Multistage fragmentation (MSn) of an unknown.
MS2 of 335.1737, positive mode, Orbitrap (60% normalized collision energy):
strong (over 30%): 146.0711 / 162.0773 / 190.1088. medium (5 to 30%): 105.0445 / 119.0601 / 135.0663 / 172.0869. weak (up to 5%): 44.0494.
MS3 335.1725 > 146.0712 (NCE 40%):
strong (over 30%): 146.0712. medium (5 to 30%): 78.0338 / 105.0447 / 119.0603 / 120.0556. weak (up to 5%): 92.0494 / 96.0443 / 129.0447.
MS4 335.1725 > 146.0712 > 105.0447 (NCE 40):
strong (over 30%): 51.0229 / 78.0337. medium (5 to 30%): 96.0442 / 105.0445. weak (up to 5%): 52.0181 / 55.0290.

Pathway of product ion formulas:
C17H19N8+ -(C9H11N5)-> C8H8N3+ -(C2H3N)-> C6H5N2+
adduct: [M+H]+
formula: C17H18N8
smiles: CCn1cnc2c(N3CCN(c4ncccc4C#N)CC3)ncnc21
